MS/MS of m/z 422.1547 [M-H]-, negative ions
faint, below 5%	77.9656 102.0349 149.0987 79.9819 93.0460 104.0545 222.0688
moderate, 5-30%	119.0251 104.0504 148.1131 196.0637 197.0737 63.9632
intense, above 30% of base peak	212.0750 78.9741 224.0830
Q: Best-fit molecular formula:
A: C23H25N3O3S
Q: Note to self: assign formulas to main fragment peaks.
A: 224.0830 C13H10N3O-; 212.0750 C10H14NO2S-; 196.0637 C12H8N2O-; 119.0251 C6H3N2O-; 104.0504 C7H6N-; 78.9741 HNO2S-; 77.9656 NO2S-; 63.9632 O2S-
Q: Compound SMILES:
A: Cc1cc(C)c(C)c(S(=O)(=O)NCc2ccc(C(=O)Nc3cccnc3)cc2)c1C
Q: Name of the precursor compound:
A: N-(pyridin-3-yl)-4-[(2,3,5,6-tetramethylbenzenesulfonamido)methyl]benzamide
Q: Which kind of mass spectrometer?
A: Bruker timsTOF Pro 2
Q: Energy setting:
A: 60 eV
Q: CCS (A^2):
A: 195.9
